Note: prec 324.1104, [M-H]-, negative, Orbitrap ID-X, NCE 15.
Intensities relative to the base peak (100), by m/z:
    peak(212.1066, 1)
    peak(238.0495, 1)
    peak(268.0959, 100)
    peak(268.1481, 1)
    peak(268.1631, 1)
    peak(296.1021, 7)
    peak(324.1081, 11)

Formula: C16H15N5O3
Smiles: CC1n2c(=O)c(C(=O)c3nn[nH]n3)c(O)c3cccc(c32)C1(C)C
